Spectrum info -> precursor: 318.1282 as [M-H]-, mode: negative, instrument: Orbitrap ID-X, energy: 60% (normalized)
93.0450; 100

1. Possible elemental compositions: C16H21N3O2S (+0.1 ppm), C16H18F5N (-1.5 ppm), C11H22ClN7S (+2.8 ppm); 22 CHNOPSFCl formulas within 5 ppm
2. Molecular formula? C16H21N3O2S
3. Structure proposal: CC(C)(C)c1ccc(S(=O)(=O)N2CCc3nc[nH]c3C2)cc1
